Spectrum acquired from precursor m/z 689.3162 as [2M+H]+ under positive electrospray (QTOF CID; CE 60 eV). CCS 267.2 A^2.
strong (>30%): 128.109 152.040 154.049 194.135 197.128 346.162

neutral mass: 344.1536
formula: C19H21FN2O3
rdbe: 10
smiles: O(C)c1cc(=O)[nH]cc1C(=O)NC1(C(C)(C)c2ccc(F)cc2)CC1
name: N-{1-[2-(4-fluorophenyl)propan-2-yl]cyclopropyl}-4-methoxy-6-oxo-1,6-dihydropyridine-3-carboxamide
